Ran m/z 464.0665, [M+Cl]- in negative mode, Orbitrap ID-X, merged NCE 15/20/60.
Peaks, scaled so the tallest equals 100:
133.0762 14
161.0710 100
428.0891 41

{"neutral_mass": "429.0970", "formula": "C18H18F3N3O4S", "fragments": "428.0891 C18H17F3N3O4S-", "smiles": "Cc1nn(CCNS(=O)(=O)c2ccc(OC(F)(F)F)cc2)c(C)c1-c1ccco1"}
